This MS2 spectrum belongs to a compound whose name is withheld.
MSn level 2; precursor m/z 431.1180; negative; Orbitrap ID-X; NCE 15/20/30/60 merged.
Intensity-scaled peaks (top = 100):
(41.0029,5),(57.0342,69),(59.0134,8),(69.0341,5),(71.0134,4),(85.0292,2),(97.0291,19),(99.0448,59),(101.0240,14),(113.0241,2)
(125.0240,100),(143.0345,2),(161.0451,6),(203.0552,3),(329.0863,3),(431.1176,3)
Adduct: [M-H]-
Formula: C18H24O12
Class: Lipids and lipid-like molecules / Saccharolipids
Smiles: o1ccc(=O)c(OC2OC(COC(=O)CC(C)(O)CC(=O)O)C(O)C(O)C2O)c1C
Name: Licoagroside B
Main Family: Fabaceae
